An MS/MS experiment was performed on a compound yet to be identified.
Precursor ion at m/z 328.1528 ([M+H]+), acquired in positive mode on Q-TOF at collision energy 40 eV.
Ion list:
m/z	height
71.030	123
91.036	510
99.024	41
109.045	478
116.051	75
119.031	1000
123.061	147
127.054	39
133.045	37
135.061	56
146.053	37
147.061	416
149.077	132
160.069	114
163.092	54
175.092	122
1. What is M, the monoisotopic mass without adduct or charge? 327.1446
2. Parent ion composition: C17H21F3NO2+
3. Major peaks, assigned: 160.069 C11H9F+; 147.061 C10H8F+; 123.061 C8H8F+; 119.031 C5H5F2O+; 116.051 C5H7FNO+; 109.045 C7H6F+; 91.036 C4H5F2+; 71.030 C4H4F+
4. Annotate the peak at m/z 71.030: C4H4F+
5. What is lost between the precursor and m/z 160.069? C6H12F2NO2
6. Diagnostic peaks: 109.045 = fluorobenzyl
7. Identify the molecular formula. C17H20F3NO2
8. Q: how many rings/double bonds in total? 7
9. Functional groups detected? amide; benzene ring; aryl fluoride
10. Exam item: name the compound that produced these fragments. (1S,2S)-2-(difluoromethyl)-N-{[4-(3-fluorophenyl)oxan-4-yl]methyl}cyclopropane-1-carboxamide
11. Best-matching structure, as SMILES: C1COCCC1(CNC(=O)C1CC1C(F)F)c1cccc(F)c1
